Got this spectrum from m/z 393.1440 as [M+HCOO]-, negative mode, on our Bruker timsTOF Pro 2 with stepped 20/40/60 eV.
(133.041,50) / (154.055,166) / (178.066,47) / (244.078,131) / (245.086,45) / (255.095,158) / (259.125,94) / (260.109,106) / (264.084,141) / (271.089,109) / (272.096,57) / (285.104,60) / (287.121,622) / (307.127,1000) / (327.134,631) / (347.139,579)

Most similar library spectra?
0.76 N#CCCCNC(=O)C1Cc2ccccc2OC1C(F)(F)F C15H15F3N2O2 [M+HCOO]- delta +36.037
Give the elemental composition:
C16H20F4N2O2
Major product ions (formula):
347.139 C16H19F4N2O2-, 307.127 C16H17F2N2O2-, 264.084 C14H12F2NO2-, 260.109 C15H15FNO2-, 259.125 C15H16FN2O-, 245.086 C14H12FNO2-, 244.078 C14H11FNO2-, 154.055 C7H7FN2O-
Which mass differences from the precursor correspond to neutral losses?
CH2O2 (formic acid from the adduct) to 347.139
Q: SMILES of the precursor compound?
COCc1cc(CNC(=O)C2CN(C)CC2C(F)(F)F)ccc1F
Compound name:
(3S,4S)-N-{[4-fluoro-3-(methoxymethyl)phenyl]methyl}-1-methyl-4-(trifluoromethyl)pyrrolidine-3-carboxamide
